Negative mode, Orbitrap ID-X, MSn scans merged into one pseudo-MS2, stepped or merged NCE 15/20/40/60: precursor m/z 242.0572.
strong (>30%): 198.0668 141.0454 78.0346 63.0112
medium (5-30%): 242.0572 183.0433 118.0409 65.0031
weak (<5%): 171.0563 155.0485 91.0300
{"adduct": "[M-H]-", "neutral_mass": "243.0644", "formula": "C12H9N3O3", "precursor_ion": "C12H8N3O3-", "groups": "carboxylic acid, pyridine, pyrimidine", "smiles": "C(=O)(O)c1cc2c(=O)n3ccccc3nc2n1C"}
